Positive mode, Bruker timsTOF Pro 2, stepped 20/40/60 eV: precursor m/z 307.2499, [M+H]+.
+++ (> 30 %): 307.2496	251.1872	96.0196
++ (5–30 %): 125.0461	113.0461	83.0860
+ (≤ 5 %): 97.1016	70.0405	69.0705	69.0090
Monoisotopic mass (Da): 306.2420
Assign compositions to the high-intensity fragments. 251.1872 C13H23N4O+, 125.0461 C4H5N4O+, 97.1016 C7H13+, 96.0196 C3H2N3O+, 83.0860 C6H11+
Give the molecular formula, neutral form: C17H30N4O
What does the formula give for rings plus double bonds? 5
Groups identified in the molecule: amide; pyrrolidine
So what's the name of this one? 1-tert-butyl-3-(2,2-dipropylpyrrolidine-1-carbonyl)-1H-1,2,4-triazole
Inferred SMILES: CCCC1(CCC)CCCN1C(=O)c1ncn(C(C)(C)C)n1
